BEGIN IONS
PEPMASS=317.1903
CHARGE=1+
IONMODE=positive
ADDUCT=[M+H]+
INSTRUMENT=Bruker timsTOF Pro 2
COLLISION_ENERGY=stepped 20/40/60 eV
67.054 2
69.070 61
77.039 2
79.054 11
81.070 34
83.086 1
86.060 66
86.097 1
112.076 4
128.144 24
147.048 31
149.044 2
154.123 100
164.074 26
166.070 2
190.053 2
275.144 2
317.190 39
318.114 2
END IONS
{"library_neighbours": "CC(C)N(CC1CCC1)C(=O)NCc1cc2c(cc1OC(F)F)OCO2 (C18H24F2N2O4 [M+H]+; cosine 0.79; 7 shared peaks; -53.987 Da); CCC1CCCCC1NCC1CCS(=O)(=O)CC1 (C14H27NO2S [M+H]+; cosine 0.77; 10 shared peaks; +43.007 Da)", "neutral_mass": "316.1821", "candidate_formulas": "C15H25F5O (+1.5 ppm), C15H28N2O3S (+3.0 ppm), C18H24F4 (+5.1 ppm), C17H26F2O3 (-6.3 ppm), C12H24N6O4 (-9.1 ppm); 22 CHNOPSFCl formulas within 10 ppm", "formula": "C15H28N2O3S", "smiles": "CC(C)N(CC1CCC1)C(=O)NCC1CCS(=O)(=O)CC1", "name": "3-(cyclobutylmethyl)-1-[(1,1-dioxo-1lambda6-thian-4-yl)methyl]-3-(propan-2-yl)urea"}
